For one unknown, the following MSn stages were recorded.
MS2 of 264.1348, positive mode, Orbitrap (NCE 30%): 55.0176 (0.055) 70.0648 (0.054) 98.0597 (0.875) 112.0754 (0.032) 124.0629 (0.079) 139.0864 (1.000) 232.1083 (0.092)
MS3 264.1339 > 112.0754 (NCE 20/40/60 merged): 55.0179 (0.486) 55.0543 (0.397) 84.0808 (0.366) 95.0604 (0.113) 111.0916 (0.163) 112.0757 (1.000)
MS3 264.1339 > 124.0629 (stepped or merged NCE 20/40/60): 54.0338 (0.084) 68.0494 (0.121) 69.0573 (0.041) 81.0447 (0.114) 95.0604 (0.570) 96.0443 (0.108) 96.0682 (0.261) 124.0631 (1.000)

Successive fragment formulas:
C13H18N3O3+ -(C7H10NO2)-> C6H8N2O+
Which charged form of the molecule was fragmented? [M+H]+
Molecular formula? C13H17N3O3
Tentative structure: C1CCC(C(=O)Nc2cc(C)cnc2OC)NC1=O
Known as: (2R)-N-(2-methoxy-5-methylpyridin-3-yl)-6-oxopiperidine-2-carboxamide
